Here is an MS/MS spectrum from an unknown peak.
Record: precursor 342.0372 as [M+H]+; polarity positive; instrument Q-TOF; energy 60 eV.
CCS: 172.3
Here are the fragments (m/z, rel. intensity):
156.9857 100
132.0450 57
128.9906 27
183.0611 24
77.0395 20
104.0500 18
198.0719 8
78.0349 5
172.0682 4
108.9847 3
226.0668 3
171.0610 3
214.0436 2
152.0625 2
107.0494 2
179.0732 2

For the [M+H]+ case the neutral comes to 342.0372 - 1.0073 = 341.0299 Da.
Taking C15H13ClFNO3S from the 114 candidates at 10 ppm (+3.1 ppm error, RDBE 9).
Product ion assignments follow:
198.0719 C13H9FN+, loss of C2H5ClO3S
156.9857 C7H3ClFO+, loss of C8H11NO2S
128.9906 C6H3ClF+, loss of C9H11NO3S
104.0500 C7H6N+, loss of C8H8ClFO3S
Each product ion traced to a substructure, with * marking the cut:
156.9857 *C(=O)c1ccc(Cl)cc1F
128.9906 *c1ccc(Cl)cc1F
104.0500 *Cc1cccc(N*)c1
Answer: C15H13ClFNO3S, CS(=O)(=O)Cc1cccc(NC(=O)c2ccc(Cl)cc2F)c1
